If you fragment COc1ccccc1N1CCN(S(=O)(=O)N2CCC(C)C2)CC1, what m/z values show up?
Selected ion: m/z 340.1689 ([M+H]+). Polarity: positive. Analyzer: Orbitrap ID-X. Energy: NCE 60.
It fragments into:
+ 0-5%: 72.080 [C4H10N+], 191.118 [C11H15N2O+]
++ 5-30%: 56.049 [C3H6N+], 134.060 [C8H8NO+], 135.068 [C8H9NO+]
+++ 30-100%: 150.091 [C9H12NO+]
